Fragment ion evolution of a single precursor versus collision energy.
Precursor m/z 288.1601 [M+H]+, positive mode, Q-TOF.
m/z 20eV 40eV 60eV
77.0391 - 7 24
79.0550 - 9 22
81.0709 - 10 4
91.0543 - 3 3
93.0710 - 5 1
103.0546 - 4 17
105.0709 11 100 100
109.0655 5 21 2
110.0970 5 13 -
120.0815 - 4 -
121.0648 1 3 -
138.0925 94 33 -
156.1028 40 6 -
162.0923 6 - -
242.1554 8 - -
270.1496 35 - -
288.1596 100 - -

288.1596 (C17H22NO3+) is most intense at low collision energy but is overtaken by 105.0709 (C8H9+) at high collision energy.
FRAGMENTS	270.1496 C17H20NO2+; 156.1028 C8H14NO2+; 138.0925 C8H12NO+; 110.0970 C7H12N+; 109.0655 C7H9O+; 105.0709 C8H9+; 103.0546 C8H7+; 81.0709 C6H9+
FORMULA	C17H21NO3
SMILES	Cc1ccccc1CC(=O)N1CCC2(CC1)CC2C(=O)O
NAME	6-[2-(2-methylphenyl)acetyl]-6-azaspiro[2.5]octane-1-carboxylic acid
